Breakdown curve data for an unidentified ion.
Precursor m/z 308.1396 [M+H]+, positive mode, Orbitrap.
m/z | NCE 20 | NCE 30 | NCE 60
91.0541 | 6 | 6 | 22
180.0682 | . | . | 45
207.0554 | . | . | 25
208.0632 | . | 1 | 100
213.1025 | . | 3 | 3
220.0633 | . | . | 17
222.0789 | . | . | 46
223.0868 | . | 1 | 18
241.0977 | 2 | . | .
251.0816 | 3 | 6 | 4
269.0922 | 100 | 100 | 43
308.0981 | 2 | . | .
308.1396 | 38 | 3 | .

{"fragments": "223.0868 C14H11N2O+, 222.0789 C14H10N2O+, 220.0633 C14H8N2O+, 208.0632 C13H8N2O+, 207.0554 C13H7N2O+, 180.0682 C12H8N2+, 91.0541 C7H7+", "formula": "C18H17N3O2", "smiles": "C1(NC(=O)c2nc3ccccn3c2-c2ccc(OC)cc2)CC1"}
